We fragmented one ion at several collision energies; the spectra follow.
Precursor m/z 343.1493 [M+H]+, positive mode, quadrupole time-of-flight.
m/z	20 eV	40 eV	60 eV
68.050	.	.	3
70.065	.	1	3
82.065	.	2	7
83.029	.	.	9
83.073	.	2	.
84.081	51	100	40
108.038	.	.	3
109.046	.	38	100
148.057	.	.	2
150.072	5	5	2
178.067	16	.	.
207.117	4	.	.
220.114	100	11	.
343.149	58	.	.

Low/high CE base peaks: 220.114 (C13H15FNO+) / 109.046 (C7H6F+).
1. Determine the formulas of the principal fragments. 220.114 C13H15FNO+; 178.067 C10H9FNO+; 109.046 C7H6F+; 84.081 C5H10N+
2. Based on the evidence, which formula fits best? C16H23FN2O3S
3. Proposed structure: CCS(=O)(=O)N(C)C1CCN(C(=O)Cc2cccc(F)c2)CC1
4. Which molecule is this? N-{1-[2-(3-fluorophenyl)acetyl]piperidin-4-yl}-N-methylethane-1-sulfonamide
